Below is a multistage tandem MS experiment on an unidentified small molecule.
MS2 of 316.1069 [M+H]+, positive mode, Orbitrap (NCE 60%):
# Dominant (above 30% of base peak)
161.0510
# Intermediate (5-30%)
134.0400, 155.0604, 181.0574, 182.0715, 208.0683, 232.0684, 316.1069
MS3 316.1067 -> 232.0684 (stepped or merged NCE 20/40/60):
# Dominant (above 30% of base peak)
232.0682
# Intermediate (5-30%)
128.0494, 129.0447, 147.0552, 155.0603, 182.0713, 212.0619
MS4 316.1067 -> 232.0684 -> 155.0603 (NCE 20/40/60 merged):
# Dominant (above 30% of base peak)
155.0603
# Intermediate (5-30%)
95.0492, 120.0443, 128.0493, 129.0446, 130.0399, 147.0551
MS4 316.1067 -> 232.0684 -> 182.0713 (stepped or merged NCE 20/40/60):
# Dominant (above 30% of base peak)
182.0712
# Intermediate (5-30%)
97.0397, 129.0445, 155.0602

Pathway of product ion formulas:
C14H14F4N3O+ -(C2H6F2O)-> C12H8F2N3+ -(C2HF2N)-> C10H7N2+
C14H14F4N3O+ -(C2H6F2O)-> C12H8F2N3+ -(CF2)-> C11H8N3+
1. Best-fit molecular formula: C14H13F4N3O
2. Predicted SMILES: c1cccc2c(N3CCOC(C(F)F)C3)nc(C(F)F)nc12
